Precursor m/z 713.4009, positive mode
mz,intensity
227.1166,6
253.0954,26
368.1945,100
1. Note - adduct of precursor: [2M+Na]+
2. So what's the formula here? C19H27N3O3
3. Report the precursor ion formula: C38H54N6NaO6+
4. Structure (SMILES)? O=C(NCc1ccc(N2CCCCC2=O)cc1)NC1CCCCC1O
5. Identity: 3-(2-hydroxycyclohexyl)-1-{[4-(2-oxopiperidin-1-yl)phenyl]methyl}urea
6. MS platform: Bruker timsTOF Pro 2
7. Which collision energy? 60 eV
8. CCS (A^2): 262.8
